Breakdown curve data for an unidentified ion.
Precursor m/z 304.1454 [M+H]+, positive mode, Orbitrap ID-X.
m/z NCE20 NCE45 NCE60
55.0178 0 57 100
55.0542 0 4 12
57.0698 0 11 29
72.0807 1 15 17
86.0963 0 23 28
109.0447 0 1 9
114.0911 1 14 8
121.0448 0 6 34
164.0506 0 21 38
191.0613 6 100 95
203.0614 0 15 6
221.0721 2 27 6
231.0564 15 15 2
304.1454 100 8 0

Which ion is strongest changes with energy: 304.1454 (C16H19FN3O2+) at the low end, 55.0178 (C3H3O+) at the high end.
Key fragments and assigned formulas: 231.0564 C12H8FN2O2+; 203.0614 C11H8FN2O+; 191.0613 C10H8FN2O+; 114.0911 C6H12NO+; 86.0963 C5H12N+; 72.0807 C4H10N+; 57.0698 C4H9+; 55.0542 C4H7+. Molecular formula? C16H18FN3O2. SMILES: CC(C)CNC(=O)Cn1cnc(-c2ccc(F)cc2)cc1=O.
